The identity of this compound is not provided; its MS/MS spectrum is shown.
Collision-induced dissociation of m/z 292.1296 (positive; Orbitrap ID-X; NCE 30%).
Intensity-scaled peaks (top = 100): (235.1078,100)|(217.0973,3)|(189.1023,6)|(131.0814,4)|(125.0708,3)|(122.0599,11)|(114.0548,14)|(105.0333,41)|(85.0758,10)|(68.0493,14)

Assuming [M+H]+, what neutral mass results? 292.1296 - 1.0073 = 291.1223 Da.
Formula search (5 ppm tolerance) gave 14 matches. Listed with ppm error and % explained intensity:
C14H17N3O4 +1.4 ppm, 100%
C12H19F2N3OS +2.2 ppm, 87%
C8H18N7O3P +5.0 ppm, 100%
Tied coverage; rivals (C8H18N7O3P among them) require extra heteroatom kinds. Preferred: C14H17N3O4, +1.4 ppm, RDBE 8.
The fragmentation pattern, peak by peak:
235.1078 C12H15N2O3+, loss of C2H3NO
122.0599 C7H8NO+, loss of C7H10N2O3
114.0548 C5H8NO2+, loss of C9H10N2O2
105.0333 C7H5O+, loss of C7H13N3O3; benzoyl
68.0493 C4H6N+, loss of C10H12N2O4
Annotation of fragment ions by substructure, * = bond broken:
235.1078 *N1CC(NC(=O)c2ccccc2)CC1C(=O)O
122.0599 *NC(=O)c1ccccc1
114.0548 *C1CC(C(=O)O)N(*)C1
105.0333 *C(=O)c1ccccc1
The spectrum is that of Danegaptide, C14H17N3O4, SMILES NCC(=O)N1CC(NC(=O)c2ccccc2)CC1C(=O)O.
